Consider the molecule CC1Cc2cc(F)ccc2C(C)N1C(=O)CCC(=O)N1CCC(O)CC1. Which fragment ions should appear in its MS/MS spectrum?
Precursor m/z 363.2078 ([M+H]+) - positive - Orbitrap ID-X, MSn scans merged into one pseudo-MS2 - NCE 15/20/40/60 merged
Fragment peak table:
56.0495 Th / 9 (C3H6N+)
84.0808 Th / 21 (C5H10N+)
100.0393 Th / 9 (C4H6NO2+)
109.0448 Th / 15 (C7H6F+)
123.0604 Th / 8 (C8H8F+)
135.0605 Th / 22 (C9H8F+)
146.0525 Th / 23 (C10H7F+)
156.1019 Th / 23 (C8H14NO2+)
163.0918 Th / 37 (C11H12F+)
184.0968 Th / 100 (C9H14NO3+)
189.0710 Th / 44 (C12H10FO+)
262.1239 Th / 60 (C15H17FNO2+)
